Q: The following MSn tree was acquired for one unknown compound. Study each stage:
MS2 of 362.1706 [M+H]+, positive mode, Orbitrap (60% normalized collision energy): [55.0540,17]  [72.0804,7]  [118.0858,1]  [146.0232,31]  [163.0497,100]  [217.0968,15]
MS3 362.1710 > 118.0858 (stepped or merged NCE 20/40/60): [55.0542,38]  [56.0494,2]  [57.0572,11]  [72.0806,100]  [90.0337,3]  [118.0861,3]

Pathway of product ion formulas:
C18H24N3O5+ -(C13H12N2O3)-> C5H12NO2+
- Assigned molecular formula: C18H23N3O5
- State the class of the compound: Carboxylic acids and derivatives
- Candidate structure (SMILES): CC(C)C(NC(=O)C(C(C)C)n1c(=O)[nH]c2ccccc2c1=O)C(=O)O
